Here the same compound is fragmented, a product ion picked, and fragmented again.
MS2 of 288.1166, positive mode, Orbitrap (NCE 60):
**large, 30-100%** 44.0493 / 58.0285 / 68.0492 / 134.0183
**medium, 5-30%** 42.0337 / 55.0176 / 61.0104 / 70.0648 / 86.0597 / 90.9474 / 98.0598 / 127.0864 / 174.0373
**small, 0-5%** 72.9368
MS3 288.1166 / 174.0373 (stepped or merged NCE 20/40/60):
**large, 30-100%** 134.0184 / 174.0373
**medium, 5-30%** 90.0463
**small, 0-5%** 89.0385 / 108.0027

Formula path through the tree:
C15H18N3OS+, minus C5H10N2O gives C10H8NS+
Which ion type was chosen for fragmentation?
[M+H]+
Which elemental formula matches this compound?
C15H17N3OS
Structure, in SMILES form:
CNC(=O)C1CN(Cc2nc(-c3ccccc3)cs2)C1
